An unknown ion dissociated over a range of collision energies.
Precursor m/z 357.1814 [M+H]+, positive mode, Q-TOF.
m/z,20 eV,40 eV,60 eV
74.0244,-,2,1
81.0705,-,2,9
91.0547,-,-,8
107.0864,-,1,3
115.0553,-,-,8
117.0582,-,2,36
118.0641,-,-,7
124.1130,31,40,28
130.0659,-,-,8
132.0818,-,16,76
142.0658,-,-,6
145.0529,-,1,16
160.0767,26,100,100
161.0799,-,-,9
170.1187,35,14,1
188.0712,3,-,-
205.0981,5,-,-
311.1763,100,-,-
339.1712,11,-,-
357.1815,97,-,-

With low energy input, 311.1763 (C19H23N2O2+) is the prominent product ion; with high energy input, 160.0767 (C10H10NO+) is.
Question: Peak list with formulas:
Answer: 339.1712 C20H23N2O3+; 311.1763 C19H23N2O2+; 170.1187 C9H16NO2+; 160.0767 C10H10NO+; 145.0529 C9H7NO+; 132.0818 C9H10N+; 124.1130 C8H14N+; 117.0582 C8H7N+
Question: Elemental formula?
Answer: C20H24N2O4
Question: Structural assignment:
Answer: CN1C(=O)CC(C(=O)N2C(C(=O)O)CC3CCCCC32)c2ccccc21
Question: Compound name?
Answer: 1-(1-methyl-2-oxo-1,2,3,4-tetrahydroquinoline-4-carbonyl)-octahydro-1H-indole-2-carboxylic acid
